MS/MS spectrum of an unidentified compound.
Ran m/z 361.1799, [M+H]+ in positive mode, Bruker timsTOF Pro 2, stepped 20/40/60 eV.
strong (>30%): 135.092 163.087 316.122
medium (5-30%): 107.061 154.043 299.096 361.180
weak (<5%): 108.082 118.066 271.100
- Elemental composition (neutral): C19H25ClN4O
- Suggested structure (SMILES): CN(C)C(CNC(=O)Cc1n[nH]c2c1CCCC2)c1ccccc1Cl
